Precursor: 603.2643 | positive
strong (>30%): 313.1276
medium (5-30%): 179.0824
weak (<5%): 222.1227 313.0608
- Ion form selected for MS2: [2M+Na]+
- MONOISOTOPIC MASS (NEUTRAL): 290.1379
- Write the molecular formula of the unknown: C14H18N4O3
- Annotate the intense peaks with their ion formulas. 313.1276 C14H18N4NaO3+
- What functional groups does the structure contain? amide, pyrazole
- Canonical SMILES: CC1Cc2c(C(=O)N(C)Cc3ccon3)n[nH]c2C(C)O1
- What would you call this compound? rac-(5R,7S)-N,5,7-trimethyl-N-[(1,2-oxazol-3-yl)methyl]-1H,4H,5H,7H-pyrano[3,4-c]pyrazole-3-carboxamide
- Instrument: Bruker timsTOF Pro 2
- Collision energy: stepped 20/40/60 eV
- Collision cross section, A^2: 234.1
